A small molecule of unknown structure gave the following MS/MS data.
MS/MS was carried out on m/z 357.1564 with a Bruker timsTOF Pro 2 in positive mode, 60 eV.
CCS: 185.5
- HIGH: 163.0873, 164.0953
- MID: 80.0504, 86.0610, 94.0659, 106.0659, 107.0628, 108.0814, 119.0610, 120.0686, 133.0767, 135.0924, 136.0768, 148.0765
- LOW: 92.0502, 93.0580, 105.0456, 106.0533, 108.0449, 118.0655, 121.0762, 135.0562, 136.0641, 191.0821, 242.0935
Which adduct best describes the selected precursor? [M+H]+. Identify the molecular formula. C18H20N4O4. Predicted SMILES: NC(=O)COc1ccc(NC(=O)c2cncc(N3CCOCC3)c2)cc1.
